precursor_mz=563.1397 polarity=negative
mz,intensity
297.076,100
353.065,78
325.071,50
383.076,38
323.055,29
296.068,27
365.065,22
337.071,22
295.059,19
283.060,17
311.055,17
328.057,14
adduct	[M-H]-
formula	C26H28O14
class	Flavonoid glycosides
np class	Shikimates and Phenylpropanoids; Flavonoids
smiles	O=c1cc(-c2ccc(O)cc2)oc2c(C3OCC(O)C(O)C3O)c(O)c(C3OC(CO)C(O)C(O)C3O)c(O)c12
name	Schaftoside
reported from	Passiflora incarnata, Vitex polygama, Vitex lucens, Viola philippica and others
instrument	Orbitrap ID-X
collision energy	NCE 60%
